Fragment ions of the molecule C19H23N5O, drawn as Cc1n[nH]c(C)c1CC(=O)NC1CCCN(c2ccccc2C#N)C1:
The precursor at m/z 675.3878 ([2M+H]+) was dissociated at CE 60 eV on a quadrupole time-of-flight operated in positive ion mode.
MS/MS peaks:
ion at 109.0766, 38
ion at 137.0715, 2
ion at 185.1081, 100
ion at 202.1344, 23
ion at 220.1454, 12
ion at 338.1981, 41
CCS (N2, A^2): 269.6
